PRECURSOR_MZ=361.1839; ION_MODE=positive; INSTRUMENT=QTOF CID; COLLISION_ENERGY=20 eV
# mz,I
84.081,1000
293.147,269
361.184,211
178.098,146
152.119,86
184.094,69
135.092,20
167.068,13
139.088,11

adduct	[M+H]+
formula	C19H22F2N4O
smiles	O=C(NCC1(c2ccc(F)cc2F)CC1)N1CCCCC1c1cn[nH]c1
